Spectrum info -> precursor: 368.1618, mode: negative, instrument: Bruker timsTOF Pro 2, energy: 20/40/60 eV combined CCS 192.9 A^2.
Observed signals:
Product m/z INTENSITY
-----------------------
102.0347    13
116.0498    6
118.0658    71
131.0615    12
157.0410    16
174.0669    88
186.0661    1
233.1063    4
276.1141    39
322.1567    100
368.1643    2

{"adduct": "[M+HCOO]-", "neutral_losses": "CH2O2 (formic acid from the adduct) to 322.1567", "formula": "C19H21N3O2", "smiles": "CCOC(CNC(=O)NCc1cccc(C#N)c1)c1ccccc1"}
